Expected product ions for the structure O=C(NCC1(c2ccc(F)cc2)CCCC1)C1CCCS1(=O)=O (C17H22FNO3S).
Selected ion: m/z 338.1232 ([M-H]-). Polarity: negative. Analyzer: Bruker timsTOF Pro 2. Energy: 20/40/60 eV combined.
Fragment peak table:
{"msms": [[63.963, 8], [90.987, 100], [119.018, 98], [310.090, 3], [338.123, 29]]}
